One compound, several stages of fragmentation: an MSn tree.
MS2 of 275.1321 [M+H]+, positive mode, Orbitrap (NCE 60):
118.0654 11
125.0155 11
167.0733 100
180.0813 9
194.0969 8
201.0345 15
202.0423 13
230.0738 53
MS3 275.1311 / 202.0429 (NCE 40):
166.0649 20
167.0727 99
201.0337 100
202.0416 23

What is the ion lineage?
C16H20ClN2+, minus C4H11N gives C12H9ClN+
1. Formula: C16H19ClN2
2. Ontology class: Organoheterocyclic compounds > Pyridines and derivatives > Pheniramines
3. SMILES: c1cc(C(CCN(C)C)c2ccccn2)ccc1Cl
4. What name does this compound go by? Dexchlorpheniramine
